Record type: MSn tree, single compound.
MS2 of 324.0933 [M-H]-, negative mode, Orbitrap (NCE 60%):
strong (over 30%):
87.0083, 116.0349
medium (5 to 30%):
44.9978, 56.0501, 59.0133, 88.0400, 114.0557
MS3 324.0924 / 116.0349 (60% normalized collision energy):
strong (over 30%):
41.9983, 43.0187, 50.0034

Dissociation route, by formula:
C11H18NO10-, minus C7H12O7 gives C4H6NO3-
Question: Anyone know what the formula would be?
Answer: C11H19NO10
Question: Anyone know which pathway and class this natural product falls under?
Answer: Carbohydrates / Aminosugars and aminoglycosides / Aminosugars
Question: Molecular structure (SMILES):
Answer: O=C(CO)NC1C(O)CC(O)(C(=O)O)OC1C(O)C(O)CO
Question: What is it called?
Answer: 3,5-Dideoxy-5-((Hydroxyacetyl)amino)-D-glycero-D-galacto-2-nonulosonic Acid
